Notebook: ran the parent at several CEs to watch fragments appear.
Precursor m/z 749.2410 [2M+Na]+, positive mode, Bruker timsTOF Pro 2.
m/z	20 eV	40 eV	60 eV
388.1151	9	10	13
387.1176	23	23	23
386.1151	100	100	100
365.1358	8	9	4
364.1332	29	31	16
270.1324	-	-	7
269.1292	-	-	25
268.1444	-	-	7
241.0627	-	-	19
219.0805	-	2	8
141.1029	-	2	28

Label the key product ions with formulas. 141.1029 C7H13N2O+
What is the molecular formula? C17H21N3O4S
Output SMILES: CS(=O)(=O)NCC1CCCCN1C(=O)c1cc(-c2ccccc2)on1
